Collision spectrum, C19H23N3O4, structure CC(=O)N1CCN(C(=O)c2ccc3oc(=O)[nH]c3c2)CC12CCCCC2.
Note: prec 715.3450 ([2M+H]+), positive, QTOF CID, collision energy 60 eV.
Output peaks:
INTENSE, over 30%	162.0193, 197.1656, 179.1543, 86.0612, 103.0878
MODERATE, 5 to 30%	264.0980, 85.0774, 358.1762, 205.0614, 138.1276, 222.0878, 158.0800, 204.0764
FAINT, up to 5%	112.1138
Ion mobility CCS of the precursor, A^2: 264.0
